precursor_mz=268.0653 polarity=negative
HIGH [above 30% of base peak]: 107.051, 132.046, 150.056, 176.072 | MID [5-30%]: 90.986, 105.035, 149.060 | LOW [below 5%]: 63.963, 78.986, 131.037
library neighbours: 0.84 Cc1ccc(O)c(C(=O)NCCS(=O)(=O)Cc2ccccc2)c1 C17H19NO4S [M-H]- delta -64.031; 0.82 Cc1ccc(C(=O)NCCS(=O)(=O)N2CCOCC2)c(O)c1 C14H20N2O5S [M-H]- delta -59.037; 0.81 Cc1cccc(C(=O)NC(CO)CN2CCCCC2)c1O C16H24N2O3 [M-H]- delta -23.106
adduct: [M-H]-
candidate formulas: C12H15NO4S (+1.5 ppm), C15H12ClN3 (+2.2 ppm), C13H8FN5O (+4.8 ppm), C12H12FNO5 (+9.8 ppm); 23 CHNOPSFCl formulas within 10 ppm
formula: C12H15NO4S
groups: amide, sulfone, phenol, benzene ring
smiles: Cc1ccc(O)c(C(=O)N2CCS(=O)(=O)CC2)c1
instrument: Bruker timsTOF Pro 2
collision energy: 40 eV
ccs: 158.0
